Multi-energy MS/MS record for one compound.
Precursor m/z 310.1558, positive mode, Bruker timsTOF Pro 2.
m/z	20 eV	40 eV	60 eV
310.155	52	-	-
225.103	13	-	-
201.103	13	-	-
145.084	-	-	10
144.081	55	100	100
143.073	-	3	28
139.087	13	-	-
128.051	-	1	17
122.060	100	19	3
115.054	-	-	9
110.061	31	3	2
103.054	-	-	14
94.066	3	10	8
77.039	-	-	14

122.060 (C7H8NO+) is most intense at low collision energy but is overtaken by 144.081 (C10H10N+) at high collision energy.
1. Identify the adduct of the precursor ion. [M+H]+
2. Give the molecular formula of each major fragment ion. 201.103 C12H13N2O+; 144.081 C10H10N+; 143.073 C10H9N+; 139.087 C7H11N2O+; 128.051 C9H6N+; 122.060 C7H8NO+; 110.061 C6H8NO+; 77.039 C6H5+
3. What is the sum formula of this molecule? C18H19N3O2
4. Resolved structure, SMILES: Cn1cc(CC(=O)NCc2cnc(C3CC3)o2)c2ccccc21
